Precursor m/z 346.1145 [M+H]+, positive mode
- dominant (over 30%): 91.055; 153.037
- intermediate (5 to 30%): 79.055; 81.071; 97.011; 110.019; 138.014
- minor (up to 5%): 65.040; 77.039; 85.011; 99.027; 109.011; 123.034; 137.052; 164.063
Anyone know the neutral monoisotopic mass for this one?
345.1060
Which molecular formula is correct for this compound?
C16H16FN5OS
Structural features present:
amide; benzene ring; thiophene; aryl fluoride
Proposed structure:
CCc1cc(C(=O)Nc2cc(-n3nnnc3C)ccc2F)sc1C
Instrument:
Bruker timsTOF Pro 2
CE:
60 eV
